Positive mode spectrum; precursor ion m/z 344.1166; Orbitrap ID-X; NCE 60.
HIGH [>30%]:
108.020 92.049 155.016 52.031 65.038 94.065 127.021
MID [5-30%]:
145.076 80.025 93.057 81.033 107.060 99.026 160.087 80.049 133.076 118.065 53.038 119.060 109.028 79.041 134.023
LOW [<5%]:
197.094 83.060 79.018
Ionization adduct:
[M+H]+
Dominant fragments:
155.016 C7H7O2S+, 94.065 C6H8N+, 92.049 C6H6N+, 65.038 C5H5+, 52.031 C4H4+
m/z 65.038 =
C5H5+
Precursor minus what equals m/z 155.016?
C9H11N5
Provide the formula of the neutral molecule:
C16H17N5O2S
Present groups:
amide; thioether; pyridine; furan
Structure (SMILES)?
CSCc1ccc(C(=O)Nc2nnn(Cc3ccncc3)c2C)o1
